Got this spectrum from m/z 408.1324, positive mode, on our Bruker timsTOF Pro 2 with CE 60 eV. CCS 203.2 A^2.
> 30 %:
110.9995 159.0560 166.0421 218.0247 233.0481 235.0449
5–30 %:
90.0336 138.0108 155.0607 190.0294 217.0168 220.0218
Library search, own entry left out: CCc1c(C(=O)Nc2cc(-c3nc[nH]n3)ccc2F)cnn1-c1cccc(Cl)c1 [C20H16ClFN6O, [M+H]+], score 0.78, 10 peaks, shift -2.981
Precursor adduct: [M+H]+
Top-ranked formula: C20H18ClN7O
Main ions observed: 233.0481 C12H10ClN2O+, 217.0168 C11H6ClN2O+, 155.0607 C10H7N2+, 110.9995 C6H4Cl+, 90.0336 C6H4N+
Can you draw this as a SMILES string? CCc1c(C(=O)Nc2cccc(-c3nnnn3C)c2)cnn1-c1cccc(Cl)c1
Compound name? 1-(3-chlorophenyl)-5-ethyl-N-[3-(1-methyl-1H-1,2,3,4-tetrazol-5-yl)phenyl]-1H-pyrazole-4-carboxamide
